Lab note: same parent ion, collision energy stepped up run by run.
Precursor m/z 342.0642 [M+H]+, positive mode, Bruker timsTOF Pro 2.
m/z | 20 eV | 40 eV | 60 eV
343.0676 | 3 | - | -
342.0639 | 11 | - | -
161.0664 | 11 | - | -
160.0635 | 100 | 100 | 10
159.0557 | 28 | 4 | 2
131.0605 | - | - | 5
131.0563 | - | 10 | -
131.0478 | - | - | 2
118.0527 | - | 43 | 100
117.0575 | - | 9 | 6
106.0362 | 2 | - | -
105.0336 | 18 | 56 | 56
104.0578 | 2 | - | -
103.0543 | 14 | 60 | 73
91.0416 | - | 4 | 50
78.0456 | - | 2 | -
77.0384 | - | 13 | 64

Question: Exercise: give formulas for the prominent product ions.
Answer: 159.0557 C9H7N2O+, 118.0527 C7H6N2+, 105.0336 C7H5O+, 77.0384 C6H5+
Question: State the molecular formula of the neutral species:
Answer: C17H12ClN3O3
Question: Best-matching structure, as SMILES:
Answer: COc1cc(C#N)cc(Cl)c1OCc1nnc(-c2ccccc2)o1
